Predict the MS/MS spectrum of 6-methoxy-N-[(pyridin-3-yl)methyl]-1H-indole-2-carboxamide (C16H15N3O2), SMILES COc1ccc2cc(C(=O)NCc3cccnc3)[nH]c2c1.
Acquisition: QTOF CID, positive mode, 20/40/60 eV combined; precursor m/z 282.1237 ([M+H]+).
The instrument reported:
80.050:4 92.050:14 93.058:14 107.061:4 109.077:28 119.050:33 133.053:6 135.056:25 146.061:16 148.077:10 174.056:35 282.124:100
